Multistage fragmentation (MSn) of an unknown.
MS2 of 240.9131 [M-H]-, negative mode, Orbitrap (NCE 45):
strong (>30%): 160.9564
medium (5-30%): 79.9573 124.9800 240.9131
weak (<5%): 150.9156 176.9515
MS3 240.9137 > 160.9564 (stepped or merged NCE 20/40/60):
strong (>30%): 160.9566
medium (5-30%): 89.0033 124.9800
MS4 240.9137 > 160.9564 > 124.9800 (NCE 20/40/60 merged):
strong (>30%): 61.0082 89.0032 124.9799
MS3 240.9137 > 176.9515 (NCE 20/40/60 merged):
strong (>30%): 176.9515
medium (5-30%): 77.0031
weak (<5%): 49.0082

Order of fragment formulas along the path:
C6H3Cl2O4S- -(O3S)-> C6H3Cl2O- -(ClH)-> C6H2ClO-
Elemental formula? C6H4Cl2O4S
Class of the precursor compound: Benzenesulfonic acids and derivatives
Structure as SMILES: O=S(=O)(O)c1cc(Cl)cc(Cl)c1O
